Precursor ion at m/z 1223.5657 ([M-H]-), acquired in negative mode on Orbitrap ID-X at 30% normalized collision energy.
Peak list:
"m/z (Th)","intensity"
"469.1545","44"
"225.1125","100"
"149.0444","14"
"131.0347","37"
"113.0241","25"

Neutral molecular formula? C57H92O28
Structural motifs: ester; alcohol; glycoside
Output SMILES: C1(O)C(OC2C(O)CC3(C)C(C(O)CC4(C)C3CC=C3C5CC(C)(C)CCC5(C(=O)OC5OCC(O)C(O)C5OC5OC(C)C(OC6OCC(O)C(OC7OCC(O)(CO)C7O)C6O)C(O)C5O)C(O)CC34C)C2(C)CO)OC(CO)C(O)C1O
Identify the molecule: Butyroside B
Detected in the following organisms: Diploknema butyracea
